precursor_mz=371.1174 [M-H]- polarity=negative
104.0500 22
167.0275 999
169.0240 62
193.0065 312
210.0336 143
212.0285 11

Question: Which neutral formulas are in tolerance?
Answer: C20H21ClN2O3 (+1.6 ppm), C12H25ClN4O5S (+3.4 ppm), C11H20N10OS2 (-4.4 ppm); 112 CHNOPSFCl formulas within 10 ppm
Question: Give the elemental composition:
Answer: C20H21ClN2O3
Question: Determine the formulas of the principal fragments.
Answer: 210.0336 C10H9ClNO2-; 193.0065 C10H6ClO2-; 167.0275 C9H8ClO-
Question: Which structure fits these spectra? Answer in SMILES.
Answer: N(Cc1ccc(C(=O)NCC)cc1)C(=O)Cc1cc(Cl)cc2c1OCC2
Question: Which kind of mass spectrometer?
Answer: Bruker timsTOF Pro 2
Question: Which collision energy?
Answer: 40 eV
Question: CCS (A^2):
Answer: 184.3
